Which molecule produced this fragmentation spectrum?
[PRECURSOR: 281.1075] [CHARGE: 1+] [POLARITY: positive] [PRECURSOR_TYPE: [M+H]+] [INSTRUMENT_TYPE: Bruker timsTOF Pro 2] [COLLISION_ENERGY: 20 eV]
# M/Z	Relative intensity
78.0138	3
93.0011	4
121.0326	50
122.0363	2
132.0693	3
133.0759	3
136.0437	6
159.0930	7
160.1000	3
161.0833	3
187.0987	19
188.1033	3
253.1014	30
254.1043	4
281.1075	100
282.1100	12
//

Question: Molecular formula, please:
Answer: C12H16N4O2S
Question: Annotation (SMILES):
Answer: CCS(=O)(=O)CCn1nnc(-c2ccccc2C)n1
